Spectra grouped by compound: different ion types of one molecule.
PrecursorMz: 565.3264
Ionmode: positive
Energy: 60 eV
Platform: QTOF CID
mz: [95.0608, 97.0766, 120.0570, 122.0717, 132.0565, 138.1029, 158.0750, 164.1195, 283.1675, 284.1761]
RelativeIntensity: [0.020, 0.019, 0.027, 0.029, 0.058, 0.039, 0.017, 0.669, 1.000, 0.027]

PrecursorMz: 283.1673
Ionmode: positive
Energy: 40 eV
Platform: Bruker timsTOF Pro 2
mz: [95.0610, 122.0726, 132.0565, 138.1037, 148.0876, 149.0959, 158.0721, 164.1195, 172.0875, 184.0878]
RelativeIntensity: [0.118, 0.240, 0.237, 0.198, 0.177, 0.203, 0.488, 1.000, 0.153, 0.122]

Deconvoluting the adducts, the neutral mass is 282.1596 from 565.3264 as [2M+H]+; 282.1600 from 283.1673 as [M+H]+.
{"formula": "C15H18N6", "fragments": "from the [2M+H]+ precursor, 283.1675 C15H19N6+; 164.1195 C9H14N3+; 138.1029 C7H12N3+; 132.0565 C7H6N3+", "smiles": "CC(C)c1nnc2n1CC(Nc1ncccc1C#N)CC2", "name": "2-{[3-(propan-2-yl)-5H,6H,7H,8H-[1,2,4]triazolo[4,3-a]pyridin-6-yl]amino}pyridine-3-carbonitrile"}
